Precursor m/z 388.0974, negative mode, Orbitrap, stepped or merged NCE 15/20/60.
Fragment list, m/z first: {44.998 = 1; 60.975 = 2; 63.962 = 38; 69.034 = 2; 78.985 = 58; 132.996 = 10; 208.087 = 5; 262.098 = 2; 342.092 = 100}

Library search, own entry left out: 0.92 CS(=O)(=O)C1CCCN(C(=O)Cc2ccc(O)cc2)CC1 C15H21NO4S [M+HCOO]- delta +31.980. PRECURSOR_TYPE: [M+HCOO]-. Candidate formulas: C17H17N3O3S (+0.4 ppm), C17H14F5NO (-1.0 ppm), C14H18FN3O4S (-2.9 ppm); 40 CHNOPSFCl formulas within 5 ppm. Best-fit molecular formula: C17H17N3O3S. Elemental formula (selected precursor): C18H18N3O5S-. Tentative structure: CS(=O)(=O)CCC(=O)Nc1ccc(-n2cnc3ccccc32)cc1.
